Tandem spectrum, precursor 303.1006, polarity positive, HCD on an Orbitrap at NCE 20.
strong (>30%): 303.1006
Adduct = [M+H]+
Formula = C15H15ClN4O
